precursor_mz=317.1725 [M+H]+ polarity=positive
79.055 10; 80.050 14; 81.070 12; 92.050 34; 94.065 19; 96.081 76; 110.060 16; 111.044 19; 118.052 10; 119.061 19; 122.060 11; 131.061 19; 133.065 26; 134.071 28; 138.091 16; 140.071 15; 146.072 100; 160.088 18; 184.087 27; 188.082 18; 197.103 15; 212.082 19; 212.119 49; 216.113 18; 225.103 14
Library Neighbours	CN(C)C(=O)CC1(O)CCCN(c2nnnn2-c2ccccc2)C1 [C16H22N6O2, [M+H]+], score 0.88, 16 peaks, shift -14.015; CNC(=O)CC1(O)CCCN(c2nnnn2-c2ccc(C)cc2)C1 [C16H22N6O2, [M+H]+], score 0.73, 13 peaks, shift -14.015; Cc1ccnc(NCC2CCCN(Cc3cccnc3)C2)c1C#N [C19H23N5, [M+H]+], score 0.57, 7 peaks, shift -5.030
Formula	C15H20N6O2
Fragments	138.091 C8H12NO+; 111.044 C6H7O2+; 96.081 C6H10N+; 94.065 C6H8N+; 92.050 C6H6N+
Smiles	CNC(=O)CC1(O)CCCN(c2nnnn2-c2ccccc2)C1
Instrument	Bruker timsTOF Pro 2
Collision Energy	40 eV
Ccs	171.2
